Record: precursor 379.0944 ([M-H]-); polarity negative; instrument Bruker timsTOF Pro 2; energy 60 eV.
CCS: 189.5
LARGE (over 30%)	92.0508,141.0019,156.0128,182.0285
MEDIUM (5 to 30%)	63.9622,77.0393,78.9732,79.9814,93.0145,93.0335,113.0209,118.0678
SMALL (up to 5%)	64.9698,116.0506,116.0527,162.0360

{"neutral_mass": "380.1006", "formula": "C18H18F2N2O3S", "fragments": "182.0285 C8H8NO2S-; 156.0128 C6H6NO2S-; 141.0019 C6H5O2S-; 113.0209 C6H3F2-; 92.0508 C6H6N-", "smiles": "O=C(c1ccc(F)cc1F)N1CCC(NS(=O)(=O)c2ccccc2)CC1"}
